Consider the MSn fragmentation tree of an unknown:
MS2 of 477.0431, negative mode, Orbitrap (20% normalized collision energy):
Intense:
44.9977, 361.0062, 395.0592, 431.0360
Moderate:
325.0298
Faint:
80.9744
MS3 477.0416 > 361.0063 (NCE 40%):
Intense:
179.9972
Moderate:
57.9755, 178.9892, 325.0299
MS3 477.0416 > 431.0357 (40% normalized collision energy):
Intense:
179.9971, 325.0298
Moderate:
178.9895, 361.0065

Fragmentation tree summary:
C15H15ClF5N4O4S- -(CH2O2)-> C14H13ClF5N4O2S-
- Which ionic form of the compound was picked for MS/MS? [M+HCOO]-
- Top-ranked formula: C14H14ClF5N4O2S
- Propose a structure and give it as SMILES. COCc1nn2c(CN3CC(CC(F)(F)Cl)CC3=O)c(C(F)(F)F)nc2s1
- Structure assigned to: Padsevonil
